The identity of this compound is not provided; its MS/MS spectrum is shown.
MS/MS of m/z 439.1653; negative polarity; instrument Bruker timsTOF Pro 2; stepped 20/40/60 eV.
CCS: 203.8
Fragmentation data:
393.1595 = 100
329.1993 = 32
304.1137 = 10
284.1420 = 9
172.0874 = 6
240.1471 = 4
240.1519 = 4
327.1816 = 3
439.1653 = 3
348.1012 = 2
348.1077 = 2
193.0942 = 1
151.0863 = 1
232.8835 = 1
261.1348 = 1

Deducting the [M+HCOO]- adduct from the precursor gives 439.1653 - 44.9982 = 394.1671 Da.
Even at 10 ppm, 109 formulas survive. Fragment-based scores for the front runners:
C18H26N4O4S -1.0 ppm, 99%
C13H27ClN8O2S +1.2 ppm, 99%
C11H26N10O2S2 -2.7 ppm, 98%
C20H27ClN2O4 +2.9 ppm, 99%
C11H23FN10O3S +3.0 ppm, 99%
Coverage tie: C18H26N4O4S and C20H27ClN2O4. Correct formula C18H26N4O4S, mass error -1.0 ppm, RDBE 8.
Interpretation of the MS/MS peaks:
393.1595 C18H25N4O4S-, loss of formic acid from the adduct (CH2O2)
329.1993 C18H25N4O2-, loss of CH2O4S
304.1137 C15H18N3O2S-, loss of C4H9NO4
284.1420 C16H18N3O2-, loss of C3H9NO4S
172.0874 C10H10N3-, loss of C9H17NO6S
Give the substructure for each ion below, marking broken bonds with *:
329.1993 *CCC(C(=O)N(C)C)C1(*)CN(C(=O)c2ccnn2C2CCCC2)C1
So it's CN(C)C(=O)C1CCS(=O)(=O)C12CN(C(=O)c1ccnn1C1CCCC1)C2, which fits C18H26N4O4S.
